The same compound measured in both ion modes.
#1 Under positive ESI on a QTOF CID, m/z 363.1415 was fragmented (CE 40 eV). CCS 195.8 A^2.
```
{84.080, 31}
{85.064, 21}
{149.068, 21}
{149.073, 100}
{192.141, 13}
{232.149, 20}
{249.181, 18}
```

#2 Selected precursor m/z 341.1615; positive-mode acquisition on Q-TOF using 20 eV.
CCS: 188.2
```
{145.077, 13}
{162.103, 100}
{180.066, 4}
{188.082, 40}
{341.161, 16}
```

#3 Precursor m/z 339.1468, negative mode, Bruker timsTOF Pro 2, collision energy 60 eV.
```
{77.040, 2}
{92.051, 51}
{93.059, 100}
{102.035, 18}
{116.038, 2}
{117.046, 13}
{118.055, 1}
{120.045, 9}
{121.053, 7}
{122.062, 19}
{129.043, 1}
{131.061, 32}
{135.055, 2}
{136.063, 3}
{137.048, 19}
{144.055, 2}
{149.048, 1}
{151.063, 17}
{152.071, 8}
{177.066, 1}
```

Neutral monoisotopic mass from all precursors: 340.1523 from 363.1415 as [M+Na]+, 340.1542 from 341.1615 as [M+H]+, 340.1541 from 339.1468 as [M-H]-.
1. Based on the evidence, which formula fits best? C18H20N4O3
2. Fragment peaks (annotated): from the [M+Na]+ precursor, 149.073 C8H9N2O+
3. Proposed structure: COC(=O)c1c(C)[nH]c(C(=O)NCc2nc3ccccc3n2C)c1C
